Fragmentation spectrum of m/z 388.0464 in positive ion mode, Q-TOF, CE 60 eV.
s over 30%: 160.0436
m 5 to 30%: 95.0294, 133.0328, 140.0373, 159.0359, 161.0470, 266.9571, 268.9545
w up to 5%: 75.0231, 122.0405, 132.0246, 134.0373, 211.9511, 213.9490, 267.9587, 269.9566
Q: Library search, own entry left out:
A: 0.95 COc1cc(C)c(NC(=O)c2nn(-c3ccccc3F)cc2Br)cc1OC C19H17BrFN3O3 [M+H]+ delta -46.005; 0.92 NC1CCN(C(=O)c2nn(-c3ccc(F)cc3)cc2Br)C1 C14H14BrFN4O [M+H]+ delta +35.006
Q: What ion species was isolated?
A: [M+H]+
Q: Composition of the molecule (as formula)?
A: C18H15BrFN3O
Q: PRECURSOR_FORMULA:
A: C18H16BrFN3O+
Q: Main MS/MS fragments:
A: 266.9571 C10H5BrFN2O+; 160.0436 C9H5FN2+; 159.0359 C9H4FN2+
Q: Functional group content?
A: amide; benzene ring; pyrazole; aryl fluoride; aryl bromide
Q: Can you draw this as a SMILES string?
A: Cc1ccc(NC(=O)c2nn(-c3ccccc3F)cc2Br)c(C)c1
